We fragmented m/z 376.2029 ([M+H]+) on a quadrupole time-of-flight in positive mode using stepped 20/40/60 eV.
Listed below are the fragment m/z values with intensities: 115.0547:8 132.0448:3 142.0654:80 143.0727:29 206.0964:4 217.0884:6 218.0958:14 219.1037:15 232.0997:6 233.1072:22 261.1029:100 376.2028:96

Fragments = 261.1029 C17H13N2O+, 233.1072 C16H13N2+, 232.0997 C16H12N2+, 218.0958 C16H12N+, 217.0884 C16H11N+, 143.0727 C10H9N+, 142.0654 C10H8N+, 132.0448 C8H6NO+
Formula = C23H25N3O2
Groups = amide, alcohol, aniline nitrogen, benzene ring, pyridine, piperidine
Smiles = O=C(c1cccc(NCc2cnc3ccccc3c2)c1)N1CCCC(CO)C1
Name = [1-(3-{[(quinolin-3-yl)methyl]amino}benzoyl)piperidin-3-yl]methanol
